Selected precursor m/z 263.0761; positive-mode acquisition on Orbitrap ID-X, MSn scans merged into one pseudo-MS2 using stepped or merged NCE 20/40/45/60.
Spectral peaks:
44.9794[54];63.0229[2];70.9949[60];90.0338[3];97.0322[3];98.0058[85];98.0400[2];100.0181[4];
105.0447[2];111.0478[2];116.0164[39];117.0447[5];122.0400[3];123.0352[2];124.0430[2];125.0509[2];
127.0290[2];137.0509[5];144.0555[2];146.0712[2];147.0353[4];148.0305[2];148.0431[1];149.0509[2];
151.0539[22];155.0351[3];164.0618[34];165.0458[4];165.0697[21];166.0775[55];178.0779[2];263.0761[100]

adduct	[M+H]+
neutral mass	262.0688
precursor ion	C12H12FN4S+
fragments	166.0775 C8H9FN3+; 165.0697 C8H8FN3+; 164.0618 C8H7FN3+; 117.0447 C7H5N2+; 98.0058 C4H4NS+
formula	C12H11FN4S
rdbe	9
groups	benzene ring; imidazole; thiazole; aryl fluoride
smiles	Cn1c(NCc2cscn2)nc2c(F)cccc21
